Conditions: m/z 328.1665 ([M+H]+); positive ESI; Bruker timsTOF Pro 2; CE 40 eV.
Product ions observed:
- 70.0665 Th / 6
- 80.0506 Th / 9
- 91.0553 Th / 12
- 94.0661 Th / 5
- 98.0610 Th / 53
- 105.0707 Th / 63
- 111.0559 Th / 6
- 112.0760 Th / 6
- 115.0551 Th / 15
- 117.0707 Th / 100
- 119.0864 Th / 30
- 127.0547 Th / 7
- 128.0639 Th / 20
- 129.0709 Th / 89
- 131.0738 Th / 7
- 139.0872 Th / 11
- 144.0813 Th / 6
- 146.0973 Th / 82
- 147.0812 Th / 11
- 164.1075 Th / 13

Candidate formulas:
C16H26NO4P (-2.2 ppm), C18H21N3O3 (+2.8 ppm), C11H18FN9O2 (+7.6 ppm); 35 CHNOPSFCl formulas within 10 ppm
Proposed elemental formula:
C18H21N3O3
Annotate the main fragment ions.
146.0973 C10H12N+, 129.0709 C10H9+, 128.0639 C10H8+, 119.0864 C9H11+, 117.0707 C9H9+, 115.0551 C9H7+, 105.0707 C8H9+, 98.0610 C5H8NO+
Diagnostic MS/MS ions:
91.0553 = benzyl/tropylium
Can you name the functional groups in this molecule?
urea; benzene ring
Annotated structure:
Cc1noc(C2CC2)c1NC(=O)NCC1Cc2ccccc2CO1
